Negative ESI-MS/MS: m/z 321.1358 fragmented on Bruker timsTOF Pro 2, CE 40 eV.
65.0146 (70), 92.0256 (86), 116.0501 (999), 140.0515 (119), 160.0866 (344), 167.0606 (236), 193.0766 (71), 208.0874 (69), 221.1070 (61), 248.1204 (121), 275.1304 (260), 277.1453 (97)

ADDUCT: [M-H]-
CANDIDATE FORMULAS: C18H18N4O2 (+0.3 ppm), C13H18F4N4O (+4.4 ppm), C14H24ClFN2O3 (-8.9 ppm); 38 CHNOPSFCl formulas within 10 ppm
FORMULA: C18H18N4O2
FRAGMENTS: 277.1453 C17H17N4-; 275.1304 C17H15N4-; 248.1204 C16H14N3-; 208.0874 C13H10N3-; 167.0606 C11H7N2-; 160.0866 C9H10N3-; 116.0501 C8H6N-; 92.0256 C4H2N3-
RDBE: 12
SMILES: O=C(O)C1C2CN(c3nccc(N4Cc5ccccc5C4)n3)CC21
